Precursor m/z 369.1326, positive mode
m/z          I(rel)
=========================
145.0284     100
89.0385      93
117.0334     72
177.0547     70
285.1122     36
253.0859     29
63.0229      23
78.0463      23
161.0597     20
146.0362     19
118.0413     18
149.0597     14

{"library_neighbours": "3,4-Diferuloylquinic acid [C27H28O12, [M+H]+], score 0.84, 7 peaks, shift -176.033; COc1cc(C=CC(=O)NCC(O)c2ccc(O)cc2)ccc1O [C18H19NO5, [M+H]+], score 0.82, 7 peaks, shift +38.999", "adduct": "[M+H]+", "formula": "C21H20O6", "fragments": "177.0547 C10H9O3+; 161.0597 C10H9O2+; 146.0362 C9H6O2+; 145.0284 C9H5O2+; 117.0334 C8H5O+; 89.0385 C7H5+; 78.0463 C6H6+; 63.0229 C5H3+", "diagnostic_ions": "177.0547 = feruloyl acylium", "class": "Phenylpropanoids and polyketides > Diarylheptanoids > Linear diarylheptanoids", "np_class": "Shikimates and Phenylpropanoids; Diarylheptanoids; Linear diarylheptanoids", "smiles": "C(=Cc1ccc(O)c(OC)c1)C(=O)C=C(O)C=Cc1ccc(O)c(OC)c1", "name": "(1E,4Z,6E)-5-hydroxy-1,7-bis(4-hydroxy-3-methoxyphenyl)hepta-1,4,6-trien-3-one", "reported_from": "Curcuma longa, Curcuma zedoaria, among others", "instrument": "Orbitrap ID-X, MSn scans merged into one pseudo-MS2", "collision_energy": "NCE 20/30/40/60 merged"}
